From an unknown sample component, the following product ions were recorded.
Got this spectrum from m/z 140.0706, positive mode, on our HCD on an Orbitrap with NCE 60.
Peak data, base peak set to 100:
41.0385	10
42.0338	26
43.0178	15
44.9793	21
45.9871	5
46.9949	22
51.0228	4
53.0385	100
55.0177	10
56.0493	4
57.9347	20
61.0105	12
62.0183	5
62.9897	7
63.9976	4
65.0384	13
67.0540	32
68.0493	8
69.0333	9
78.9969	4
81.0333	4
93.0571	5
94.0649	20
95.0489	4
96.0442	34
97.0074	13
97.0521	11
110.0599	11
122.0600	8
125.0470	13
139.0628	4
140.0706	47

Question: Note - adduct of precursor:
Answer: [M+H]+
Question: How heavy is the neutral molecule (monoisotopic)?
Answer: 139.0633
Question: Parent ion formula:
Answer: C7H10NO2+
Question: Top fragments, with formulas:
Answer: 125.0470 C6H7NO2+; 110.0599 C6H8NO+; 97.0521 C5H7NO+; 96.0442 C5H6NO+; 94.0649 C6H8N+
Question: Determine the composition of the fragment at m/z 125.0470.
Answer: C6H7NO2+
Question: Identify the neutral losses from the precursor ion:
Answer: CH3 (a methyl radical) to 125.0470; CH2O (formaldehyde) to 110.0599
Question: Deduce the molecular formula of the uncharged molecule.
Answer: C7H9NO2
Question: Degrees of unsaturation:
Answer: 4
Question: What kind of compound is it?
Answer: Pyridines and derivatives / Methylpyridines
Question: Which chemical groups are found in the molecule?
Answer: phenol, pyridine
Question: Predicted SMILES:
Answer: Cc1c(O)c(=O)ccn1C
Question: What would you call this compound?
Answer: deferiprone
